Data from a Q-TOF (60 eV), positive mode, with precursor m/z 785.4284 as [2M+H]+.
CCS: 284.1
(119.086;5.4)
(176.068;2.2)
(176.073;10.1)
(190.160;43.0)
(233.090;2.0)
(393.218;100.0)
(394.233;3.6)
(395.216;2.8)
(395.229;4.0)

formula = C24H28N2O3
smiles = CCc1ccc(C2CCCN(C(=O)Cc3ccc(N4CCOC4=O)cc3)C2)cc1
